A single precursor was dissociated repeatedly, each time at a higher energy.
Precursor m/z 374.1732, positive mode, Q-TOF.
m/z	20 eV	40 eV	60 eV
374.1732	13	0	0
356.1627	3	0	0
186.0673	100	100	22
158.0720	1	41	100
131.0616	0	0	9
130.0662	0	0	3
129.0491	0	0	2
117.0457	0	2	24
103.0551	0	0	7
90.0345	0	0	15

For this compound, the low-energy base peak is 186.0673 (C10H8N3O+) and the high-energy base peak is 158.0720 (C9H8N3+).
ADDUCT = [M+H]+
FRAGMENTS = 186.0673 C10H8N3O+, 158.0720 C9H8N3+, 90.0345 C6H4N+
FORMULA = C20H19N7O
SMILES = c1cccc(-c2nc(CC)n[nH]2)c1NC(=O)c1ccc(-c2nnc(C)[nH]2)cc1
NAME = N-[2-(3-ethyl-1H-1,2,4-triazol-5-yl)phenyl]-4-(5-methyl-4H-1,2,4-triazol-3-yl)benzamide
